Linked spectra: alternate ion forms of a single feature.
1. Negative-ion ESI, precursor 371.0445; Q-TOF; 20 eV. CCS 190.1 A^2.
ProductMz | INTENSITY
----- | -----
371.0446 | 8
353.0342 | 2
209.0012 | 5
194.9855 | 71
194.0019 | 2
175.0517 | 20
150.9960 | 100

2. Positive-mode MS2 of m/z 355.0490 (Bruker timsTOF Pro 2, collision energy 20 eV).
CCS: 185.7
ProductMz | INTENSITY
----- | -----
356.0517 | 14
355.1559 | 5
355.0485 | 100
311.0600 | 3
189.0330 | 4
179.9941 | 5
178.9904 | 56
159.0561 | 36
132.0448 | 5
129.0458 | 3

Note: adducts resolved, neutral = 372.0518 from 371.0445 as [M-H]-, 372.0523 from 355.0490 as [M+H-H2O]+.
Formula: C18H13ClN2O5
Fragments: from the [M+H-H2O]+ precursor, 178.9904 C9H4ClO2+; 159.0561 C9H7N2O+; 132.0448 C8H6NO+
Smiles: NC(=O)c1ccccc1NC(=O)COC(=O)c1cc2cc(Cl)ccc2o1
Name: [(2-carbamoylphenyl)carbamoyl]methyl 5-chloro-1-benzofuran-2-carboxylate
